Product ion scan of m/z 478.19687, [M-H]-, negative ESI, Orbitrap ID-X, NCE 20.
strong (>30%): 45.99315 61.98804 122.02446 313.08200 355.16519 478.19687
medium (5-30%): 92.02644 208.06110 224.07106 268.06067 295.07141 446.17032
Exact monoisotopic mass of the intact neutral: 479.2056. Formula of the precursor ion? C26H28N3O6-. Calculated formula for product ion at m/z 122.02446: C6H4NO2-. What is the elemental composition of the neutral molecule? C26H29N3O6. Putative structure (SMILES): COC(=O)C1=C(C)NC(C)=C(C(=O)OCCN(C)Cc2ccccc2)C1c1cccc([N+](=O)[O-])c1. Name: Nicardipine.
